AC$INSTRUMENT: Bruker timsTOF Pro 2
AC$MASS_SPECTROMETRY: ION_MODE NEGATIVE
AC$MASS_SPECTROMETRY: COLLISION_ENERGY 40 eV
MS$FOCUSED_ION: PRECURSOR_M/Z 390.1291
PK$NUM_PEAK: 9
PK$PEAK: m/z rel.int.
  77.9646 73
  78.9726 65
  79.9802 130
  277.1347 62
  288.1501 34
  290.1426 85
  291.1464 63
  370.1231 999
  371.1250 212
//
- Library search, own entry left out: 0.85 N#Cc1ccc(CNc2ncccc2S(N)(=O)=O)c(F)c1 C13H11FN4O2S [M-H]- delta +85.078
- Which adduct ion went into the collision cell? [M-H]-
- Formulas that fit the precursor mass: C16H27Cl2N5S (-0.1 ppm), C19H22FN3O3S (-0.5 ppm), C15H23F5NO3P (+7.2 ppm), C27H21NS (-7.9 ppm); 124 CHNOPSFCl formulas within 10 ppm
- what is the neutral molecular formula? C19H22FN3O3S
- Resolved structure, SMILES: O=S(N)(=O)c1c(C)[nH]c(C(=O)N2CC3(CCCC3)c3cccc(F)c32)c1C
